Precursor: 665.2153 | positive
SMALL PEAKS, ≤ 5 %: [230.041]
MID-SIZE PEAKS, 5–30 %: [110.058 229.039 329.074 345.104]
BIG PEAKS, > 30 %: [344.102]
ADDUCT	[2M+Na]+
FORMULA	C15H16FN3O4
NAME	2-{[1-(3-fluorophenyl)-1H-pyrazol-3-yl]formamido}-3-methoxy-2-methylpropanoic acid
SMILES	COCC(C)(NC(=O)c1ccn(-c2cccc(F)c2)n1)C(=O)O
INSTRUMENT	Bruker timsTOF Pro 2
COLLISION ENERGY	20/40/60 eV combined
CCS	257.0
